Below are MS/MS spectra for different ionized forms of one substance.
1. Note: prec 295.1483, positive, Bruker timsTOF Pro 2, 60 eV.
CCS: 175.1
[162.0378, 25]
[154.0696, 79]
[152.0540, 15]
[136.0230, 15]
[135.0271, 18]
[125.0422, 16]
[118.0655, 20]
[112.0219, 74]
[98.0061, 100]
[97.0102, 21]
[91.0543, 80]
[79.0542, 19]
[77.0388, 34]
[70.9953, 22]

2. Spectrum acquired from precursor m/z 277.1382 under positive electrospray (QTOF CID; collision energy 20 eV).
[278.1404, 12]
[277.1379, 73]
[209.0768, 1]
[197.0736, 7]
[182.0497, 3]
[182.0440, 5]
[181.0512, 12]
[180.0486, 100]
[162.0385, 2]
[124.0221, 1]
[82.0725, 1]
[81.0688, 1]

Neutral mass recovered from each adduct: 294.1410 from 295.1483 as [M+H]+, 294.1415 from 277.1382 as [M+H-H2O]+.
formula: C15H22N2O2S
fragments: from the [M+H-H2O]+ precursor, 197.0736 C9H13N2OS+; 180.0486 C9H10NOS+
name: N-(2-cyclobutyl-2-hydroxyethyl)-4-cyclopentyl-1,3-thiazole-5-carboxamide
smiles: O=C(NCC(O)C1CCC1)c1scnc1C1CCCC1
